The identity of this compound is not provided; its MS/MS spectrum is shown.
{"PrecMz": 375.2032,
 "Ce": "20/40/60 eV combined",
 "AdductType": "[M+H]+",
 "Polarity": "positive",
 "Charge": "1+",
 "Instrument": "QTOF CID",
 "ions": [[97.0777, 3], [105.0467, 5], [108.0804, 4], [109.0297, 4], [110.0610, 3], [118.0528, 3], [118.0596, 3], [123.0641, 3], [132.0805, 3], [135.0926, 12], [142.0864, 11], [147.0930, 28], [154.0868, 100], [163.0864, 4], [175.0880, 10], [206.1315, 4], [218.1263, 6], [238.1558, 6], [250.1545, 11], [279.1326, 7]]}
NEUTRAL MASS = 374.1954
PRECURSOR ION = C19H27N4O4+
FRAGMENTS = 250.1545 C13H20N3O2+; 154.0868 C8H12NO2+; 147.0930 C9H11N2+; 142.0864 C7H12NO2+; 135.0926 C8H11N2+
FORMULA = C19H26N4O4
RDBE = 9
GROUPS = amide; lactam; methoxy; furan; pyrazole
SMILES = COCCN1C(=O)CC(CNC(=O)c2cocc2C)C1c1cnn(C)c1C
